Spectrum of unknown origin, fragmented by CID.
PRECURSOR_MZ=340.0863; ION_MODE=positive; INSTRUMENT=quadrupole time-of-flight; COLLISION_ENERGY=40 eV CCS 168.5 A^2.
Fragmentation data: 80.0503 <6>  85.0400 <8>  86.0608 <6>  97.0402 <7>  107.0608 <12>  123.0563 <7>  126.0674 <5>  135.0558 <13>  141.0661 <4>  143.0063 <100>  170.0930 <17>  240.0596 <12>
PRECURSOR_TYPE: [M+H]+. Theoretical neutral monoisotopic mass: 339.0786. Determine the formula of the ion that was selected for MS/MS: C15H16ClFN3O3+. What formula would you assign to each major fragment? 240.0596 C12H12ClFNO+, 143.0063 C7H5ClF+, 141.0661 C6H9N2O2+, 135.0558 C7H7N2O+, 107.0608 C6H7N2+, 97.0402 C4H5N2O+, 86.0608 C4H8NO+, 85.0400 C3H5N2O+. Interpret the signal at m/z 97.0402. C4H5N2O+. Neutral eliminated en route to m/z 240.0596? C3H4N2O2. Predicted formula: C15H15ClFN3O3. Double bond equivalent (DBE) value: 9. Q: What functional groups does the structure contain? amide, benzene ring, pyrazole, aryl fluoride, aryl chloride. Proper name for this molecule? 2-(3-chloro-4-fluorophenyl)-N-[(3S,4S)-4-(1H-pyrazol-4-yloxy)oxolan-3-yl]acetamide. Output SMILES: O1CC(NC(=O)Cc2ccc(F)c(Cl)c2)C(Oc2cn[nH]c2)C1.
